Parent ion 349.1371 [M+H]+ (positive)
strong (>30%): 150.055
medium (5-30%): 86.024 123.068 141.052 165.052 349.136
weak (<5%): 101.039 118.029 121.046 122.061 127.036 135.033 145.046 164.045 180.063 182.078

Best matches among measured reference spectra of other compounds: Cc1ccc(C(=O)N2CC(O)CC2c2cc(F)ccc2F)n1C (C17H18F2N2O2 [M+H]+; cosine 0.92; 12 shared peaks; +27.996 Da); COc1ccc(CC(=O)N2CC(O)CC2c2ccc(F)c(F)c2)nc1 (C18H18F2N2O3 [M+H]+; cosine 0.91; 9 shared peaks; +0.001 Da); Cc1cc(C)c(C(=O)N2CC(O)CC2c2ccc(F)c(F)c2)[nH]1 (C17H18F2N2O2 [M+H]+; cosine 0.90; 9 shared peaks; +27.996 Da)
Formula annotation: C18H18F2N2O3
Annotated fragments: 182.078 C10H10F2N+, 165.052 C10H7F2+, 150.055 C8H8NO2+, 141.052 C8H7F2+, 86.024 C3H4NO2+
Assigned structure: COc1ccc(CC(=O)N2CC(O)CC2c2cc(F)ccc2F)nc1
Instrument: Bruker timsTOF Pro 2
Which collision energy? 40 eV
